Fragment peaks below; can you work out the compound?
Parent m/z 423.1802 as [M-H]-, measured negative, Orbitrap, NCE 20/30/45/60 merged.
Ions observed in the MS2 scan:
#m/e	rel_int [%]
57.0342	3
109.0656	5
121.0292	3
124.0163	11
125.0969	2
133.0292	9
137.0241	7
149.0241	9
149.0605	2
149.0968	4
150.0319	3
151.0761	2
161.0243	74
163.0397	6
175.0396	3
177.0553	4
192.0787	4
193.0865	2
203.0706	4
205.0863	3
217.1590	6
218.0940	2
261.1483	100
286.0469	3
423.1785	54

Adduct [M-H]- -> M = 423.1802 + 1.0073 = 424.1875 Da
73 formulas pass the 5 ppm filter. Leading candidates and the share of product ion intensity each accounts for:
C19H29N4O5P -0.2 ppm, 99%
C17H31F2N4O2PS +0.3 ppm, 100%
C20H29ClN4O4 -0.6 ppm, 100%
C23H30F2O3S -2.1 ppm, 100%
C25H28O6 -2.6 ppm, 100%
Tied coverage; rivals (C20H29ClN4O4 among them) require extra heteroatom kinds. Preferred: C25H28O6, -2.6 ppm, RDBE 12.
What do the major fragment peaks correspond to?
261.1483 C16H21O3-, loss of C9H6O3
217.1590 C15H21O-, loss of C10H6O5
192.0787 C11H12O3-, loss of C14H15O3
163.0397 C9H7O3-, loss of C16H20O3
161.0243 C9H5O3-, loss of C16H22O3
149.0968 C10H13O-, loss of C15H14O5
149.0241 C8H5O3-, loss of C17H22O3
133.0292 C8H5O2-, loss of C17H22O4
109.0656 C7H9O-, loss of C18H18O5
Putative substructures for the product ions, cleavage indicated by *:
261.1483 *Oc1c(*)c(O)c(CC=C(C)C)c(O)c1CC=C(C)C
163.0397 *CC(C(*)=O)c1ccc(O)cc1O
161.0243 *CC(C(*)=O)c1ccc(O)cc1O
149.0241 *C(=O)C(*)c1ccc(O)cc1O
Structural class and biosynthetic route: Shikimates and Phenylpropanoids / Isoflavonoids
Where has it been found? Erythrina variegata, Erythrina addisoniae
What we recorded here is Orientanol E, with formula C25H28O6 and SMILES CC(C)=CCc1c(O)c(CC=C(C)C)c2c(c1O)C(=O)C(c1ccc(O)cc1O)CO2.
